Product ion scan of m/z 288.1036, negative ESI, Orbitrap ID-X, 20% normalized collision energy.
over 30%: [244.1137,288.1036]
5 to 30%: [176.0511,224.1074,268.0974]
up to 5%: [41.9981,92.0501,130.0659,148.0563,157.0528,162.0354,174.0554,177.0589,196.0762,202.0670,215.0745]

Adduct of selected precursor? [M-H]-
Which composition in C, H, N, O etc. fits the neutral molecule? C16H16FNO3
What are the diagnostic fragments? 41.9981 = cyanate
Which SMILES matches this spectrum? C1=CCC(C(=O)N2CCc3c(F)ccc(C(=O)O)c3C2)C1
